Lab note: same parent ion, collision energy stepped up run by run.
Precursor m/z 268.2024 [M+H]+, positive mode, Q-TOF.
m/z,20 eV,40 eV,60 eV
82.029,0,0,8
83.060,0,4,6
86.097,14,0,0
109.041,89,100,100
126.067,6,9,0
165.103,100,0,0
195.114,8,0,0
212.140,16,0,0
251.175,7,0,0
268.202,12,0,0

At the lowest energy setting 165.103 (C9H13N2O+) is the base peak; at the highest, 109.041 (C5H5N2O+) is.
1. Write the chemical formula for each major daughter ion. 212.140 C10H18N3O2+, 165.103 C9H13N2O+, 109.041 C5H5N2O+, 86.097 C5H12N+
2. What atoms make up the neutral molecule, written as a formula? C14H25N3O2
3. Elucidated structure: CCC(C)(CO)NC(=O)c1cnn(C(C)(C)C)c1C
